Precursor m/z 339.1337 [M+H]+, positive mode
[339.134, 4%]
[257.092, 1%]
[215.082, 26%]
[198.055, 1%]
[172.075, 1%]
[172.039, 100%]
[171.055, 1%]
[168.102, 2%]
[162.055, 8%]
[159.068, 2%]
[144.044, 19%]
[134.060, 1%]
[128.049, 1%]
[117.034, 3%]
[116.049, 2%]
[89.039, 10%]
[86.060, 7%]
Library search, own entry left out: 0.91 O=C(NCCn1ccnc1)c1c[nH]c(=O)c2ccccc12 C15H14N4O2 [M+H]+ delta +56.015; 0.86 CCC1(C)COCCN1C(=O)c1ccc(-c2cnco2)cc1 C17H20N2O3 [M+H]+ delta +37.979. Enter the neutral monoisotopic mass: 338.1267. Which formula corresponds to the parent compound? C19H18N2O4. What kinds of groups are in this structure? amide; benzene ring; pyridine; morpholine; furan. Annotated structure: Cc1ccc(C2COCCN2C(=O)c2c[nH]c(=O)c3ccccc23)o1. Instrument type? Orbitrap ID-X. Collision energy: merged NCE 20/30/60.
